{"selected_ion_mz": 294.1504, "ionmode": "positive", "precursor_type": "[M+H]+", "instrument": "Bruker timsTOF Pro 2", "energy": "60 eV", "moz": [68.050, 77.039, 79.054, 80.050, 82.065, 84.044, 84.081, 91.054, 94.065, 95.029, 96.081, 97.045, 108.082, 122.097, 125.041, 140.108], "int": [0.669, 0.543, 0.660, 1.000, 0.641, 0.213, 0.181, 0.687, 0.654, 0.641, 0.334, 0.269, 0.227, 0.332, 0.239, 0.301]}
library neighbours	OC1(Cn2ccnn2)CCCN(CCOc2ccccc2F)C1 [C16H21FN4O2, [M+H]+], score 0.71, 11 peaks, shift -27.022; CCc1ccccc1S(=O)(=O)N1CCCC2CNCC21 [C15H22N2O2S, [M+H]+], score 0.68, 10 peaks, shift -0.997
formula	C16H20FNO3
precursor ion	C16H21FNO3+
diagnostic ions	77.039 = phenyl
groups	amide, alcohol, benzene ring, piperidine, aryl fluoride
smiles	O=C(COc1cccc(F)c1)N1CC2CCCC(C1)C2O
